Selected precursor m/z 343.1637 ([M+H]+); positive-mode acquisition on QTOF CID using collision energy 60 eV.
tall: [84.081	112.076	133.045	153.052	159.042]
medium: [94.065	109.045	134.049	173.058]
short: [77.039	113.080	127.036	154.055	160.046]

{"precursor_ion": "C17H22F3N2O2+", "fragments": "173.058 C9H8F3+, 159.042 C8H6F3+, 112.076 C6H10NO+, 94.065 C6H8N+, 84.081 C5H10N+", "formula": "C17H21F3N2O2", "rdbe": "7", "groups": "amide; benzene ring; piperidine; trifluoromethyl", "smiles": "CC(CC(=O)N1CCC(C(N)=O)CC1)c1ccc(C(F)(F)F)cc1"}
